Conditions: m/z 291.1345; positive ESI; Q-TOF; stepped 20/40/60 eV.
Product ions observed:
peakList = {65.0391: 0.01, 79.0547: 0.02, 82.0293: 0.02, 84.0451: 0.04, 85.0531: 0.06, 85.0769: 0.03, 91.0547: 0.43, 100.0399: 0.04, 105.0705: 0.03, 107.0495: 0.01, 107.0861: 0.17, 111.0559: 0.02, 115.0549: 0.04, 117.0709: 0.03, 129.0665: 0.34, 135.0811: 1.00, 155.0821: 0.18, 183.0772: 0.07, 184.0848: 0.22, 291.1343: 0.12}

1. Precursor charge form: [M+H]+
2. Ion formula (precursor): C15H19N2O4+
3. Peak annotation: 135.0811 C9H11O+, 129.0665 C5H9N2O2+, 91.0547 C7H7+
4. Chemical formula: C15H18N2O4
5. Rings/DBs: 8
6. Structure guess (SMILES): Cc1ccc(OC(C)C(=O)N2CC3(CNC(=O)O3)C2)cc1
